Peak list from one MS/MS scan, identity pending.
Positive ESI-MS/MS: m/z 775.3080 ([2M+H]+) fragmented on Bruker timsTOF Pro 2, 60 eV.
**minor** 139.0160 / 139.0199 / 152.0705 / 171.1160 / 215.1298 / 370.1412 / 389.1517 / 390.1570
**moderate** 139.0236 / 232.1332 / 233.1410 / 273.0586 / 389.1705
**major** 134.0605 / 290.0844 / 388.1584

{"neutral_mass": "387.1504", "precursor_ion": "C42H51N2O8S2+", "formula": "C21H25NO4S", "smiles": "Cc1ccc(S(=O)(=O)Cc2ccc(C(=O)NC3CCC(O)CC3)cc2)cc1"}
